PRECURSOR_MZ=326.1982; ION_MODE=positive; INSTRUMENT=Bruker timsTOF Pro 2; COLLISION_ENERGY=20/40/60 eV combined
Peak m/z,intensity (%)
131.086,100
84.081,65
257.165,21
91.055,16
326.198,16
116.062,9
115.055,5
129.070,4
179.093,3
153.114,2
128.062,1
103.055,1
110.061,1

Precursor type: [M+H]+
Determine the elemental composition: C18H23N5O
Structure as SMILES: O=C(NCc1ccc(C2CC2)cc1)N1CCCC(n2cncn2)C1
Name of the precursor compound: N-[(4-cyclopropylphenyl)methyl]-3-(1H-1,2,4-triazol-1-yl)piperidine-1-carboxamide
